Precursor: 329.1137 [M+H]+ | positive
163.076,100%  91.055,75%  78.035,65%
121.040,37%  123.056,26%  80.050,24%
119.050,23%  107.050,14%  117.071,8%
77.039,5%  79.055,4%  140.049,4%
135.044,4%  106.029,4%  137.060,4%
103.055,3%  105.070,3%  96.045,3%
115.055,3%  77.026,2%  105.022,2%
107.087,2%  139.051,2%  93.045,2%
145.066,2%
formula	C17H16N2O5
precursor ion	C17H17N2O5+
smiles	CC(NC(=O)c1ccc(C(=O)O)nc1)c1ccc2c(c1)OCCO2
instrument	Bruker timsTOF Pro 2
collision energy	60 eV
ccs	185.7
